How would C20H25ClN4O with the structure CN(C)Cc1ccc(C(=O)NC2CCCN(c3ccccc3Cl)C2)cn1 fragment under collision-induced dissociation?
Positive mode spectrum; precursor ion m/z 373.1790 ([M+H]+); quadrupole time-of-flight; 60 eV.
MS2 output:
192.058/1000 (C11H11ClN+)
178.042/466 (C10H9ClN+)
138.011/461 (C7H5ClN+)
130.066/317 (C9H8N+)
139.018/285
194.073/170 (C11H13ClN+)
140.026/168 (C7H7ClN+)
180.058/161 (C10H11ClN+)
195.064/156
158.097/135 (C11H12N+)
